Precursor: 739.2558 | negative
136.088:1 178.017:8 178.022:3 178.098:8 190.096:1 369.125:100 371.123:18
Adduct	[2M-H]-
Formula	C18H19ClN6O
Precursor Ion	C36H37Cl2N12O2-
Fragments	178.098 C9H12N3O-; 178.017 C8H5ClN3-
Smiles	C1CC(c2n[nH]cc2NC(C)=O)CN(c2ncnc3cc(Cl)ccc23)C1
Instrument	Bruker timsTOF Pro 2
Collision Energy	stepped 20/40/60 eV
Ccs	258.8
